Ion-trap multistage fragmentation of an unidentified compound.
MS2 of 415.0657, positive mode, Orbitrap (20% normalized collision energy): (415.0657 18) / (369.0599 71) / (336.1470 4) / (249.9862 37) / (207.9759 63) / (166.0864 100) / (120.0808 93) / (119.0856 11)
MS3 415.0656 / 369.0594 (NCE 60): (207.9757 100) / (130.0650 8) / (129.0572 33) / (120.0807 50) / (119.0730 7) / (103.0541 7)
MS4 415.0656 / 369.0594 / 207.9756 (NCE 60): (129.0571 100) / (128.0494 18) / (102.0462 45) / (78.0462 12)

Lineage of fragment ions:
C20H20BrN2O3+, minus CH2O2 gives C19H18BrN2O+, minus C10H11NO gives C9H7BrN+
Adduct	[M+H]+
Formula	C20H19BrN2O3
Smiles	O=C(CCn1ccc2c(Br)cccc21)NC(Cc1ccccc1)C(=O)O
